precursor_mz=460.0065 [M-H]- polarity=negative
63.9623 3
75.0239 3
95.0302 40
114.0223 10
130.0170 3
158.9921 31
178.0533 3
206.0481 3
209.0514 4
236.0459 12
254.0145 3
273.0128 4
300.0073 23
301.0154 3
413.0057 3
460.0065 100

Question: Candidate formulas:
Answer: C14H12F5N3O5S2 (-0.2 ppm), C13H13FN7O5PS2 (-0.8 ppm), C19H12FN3O6S2 (-3.0 ppm), C14H15F3NO9PS (-4.2 ppm); 189 CHNOPSFCl formulas within 5 ppm
Question: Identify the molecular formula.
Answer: C19H12FN3O6S2
Question: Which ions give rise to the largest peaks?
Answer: 158.9921 C6H4FO2S-, 95.0302 C6H4F-, 63.9623 O2S-
Question: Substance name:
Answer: AMZ30
Question: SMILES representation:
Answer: N#CC(=Cc1cccn1S(=O)(=O)c1cccc([N+](=O)[O-])c1)S(=O)(=O)c1ccc(F)cc1
Question: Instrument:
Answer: Orbitrap ID-X, MSn scans merged into one pseudo-MS2
Question: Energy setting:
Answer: stepped or merged NCE 20/40/45/60
